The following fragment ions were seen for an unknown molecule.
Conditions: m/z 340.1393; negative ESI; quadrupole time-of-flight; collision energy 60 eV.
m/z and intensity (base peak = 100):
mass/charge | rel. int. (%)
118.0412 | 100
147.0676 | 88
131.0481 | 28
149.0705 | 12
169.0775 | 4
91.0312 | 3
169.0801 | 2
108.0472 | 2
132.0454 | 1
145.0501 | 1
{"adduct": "[M-H]-", "formula": "C15H18F3N5O", "smiles": "c1cnc2[nH]c(CNC(=O)C3CCCN(CC(F)(F)F)C3)nc2c1"}
